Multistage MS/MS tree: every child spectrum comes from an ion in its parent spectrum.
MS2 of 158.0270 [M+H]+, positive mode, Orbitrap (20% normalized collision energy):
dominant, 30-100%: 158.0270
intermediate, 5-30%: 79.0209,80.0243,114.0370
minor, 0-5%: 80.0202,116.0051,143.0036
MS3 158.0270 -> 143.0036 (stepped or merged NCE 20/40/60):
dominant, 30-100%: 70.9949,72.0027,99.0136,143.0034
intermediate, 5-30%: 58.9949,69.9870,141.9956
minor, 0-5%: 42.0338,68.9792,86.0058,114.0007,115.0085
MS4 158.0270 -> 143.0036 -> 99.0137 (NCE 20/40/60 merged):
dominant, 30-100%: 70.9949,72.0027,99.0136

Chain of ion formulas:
C6H8NO2S+ -(CH3)-> C5H5NO2S+ -(CO2)-> C4H5NS+
formula	C6H7NO2S
smiles	CCc1ncsc1C(=O)O
